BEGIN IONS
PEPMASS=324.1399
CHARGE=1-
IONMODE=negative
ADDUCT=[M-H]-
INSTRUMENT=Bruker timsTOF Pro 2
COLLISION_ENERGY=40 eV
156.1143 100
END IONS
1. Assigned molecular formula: C15H23N3O3S
2. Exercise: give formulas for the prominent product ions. 156.1143 C7H14N3O-
3. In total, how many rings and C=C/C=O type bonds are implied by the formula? 6
4. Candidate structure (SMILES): NC(=O)CN1CCC(NS(=O)(=O)CCc2ccccc2)CC1
